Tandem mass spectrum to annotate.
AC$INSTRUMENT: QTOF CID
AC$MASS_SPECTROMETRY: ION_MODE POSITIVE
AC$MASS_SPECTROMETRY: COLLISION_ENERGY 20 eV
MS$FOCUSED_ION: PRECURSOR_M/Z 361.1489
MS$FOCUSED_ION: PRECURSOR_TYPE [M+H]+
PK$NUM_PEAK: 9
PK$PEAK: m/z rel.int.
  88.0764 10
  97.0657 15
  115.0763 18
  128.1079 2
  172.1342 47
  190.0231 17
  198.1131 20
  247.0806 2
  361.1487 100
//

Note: [M+H]+ assumed; M = 361.1489 - 1.0073 = 360.1416 Da.
We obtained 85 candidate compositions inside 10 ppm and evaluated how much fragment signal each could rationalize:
C10H17FN10O4 -0.6 ppm, 100%
C15H19F3N4O3 +1.9 ppm, 100%
C11H21N8O4P -2.0 ppm, 100%
No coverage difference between C15H19F3N4O3 and C10H17FN10O4 was observed; formula = C15H19F3N4O3 (+1.9 ppm, RDBE 7).
Interpretation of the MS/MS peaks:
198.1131 C10H16NO3+, loss of C5H4F3N3
190.0231 C6H3F3N3O+, loss of C9H17NO2
172.1342 C9H18NO2+, loss of C6H2F3N3O
115.0763 C6H11O2+, loss of C9H9F3N4O
97.0657 C6H9O+, loss of C9H11F3N4O2
88.0764 C4H10NO+, loss of C11H10F3N3O2
Cleavage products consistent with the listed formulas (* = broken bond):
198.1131 *C(=O)N1CC(C)OC2(CCOC2C)C1
190.0231 *C(=O)Nc1ccc(C(F)(F)F)nn1
172.1342 *N1CC(C)OC2(CCOC2C)C1
115.0763 *CC1(O*)CCOC1C
Final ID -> CC1CN(C(=O)Nc2ccc(C(F)(F)F)nn2)CC2(CCOC2C)O1 | C15H19F3N4O3
Similar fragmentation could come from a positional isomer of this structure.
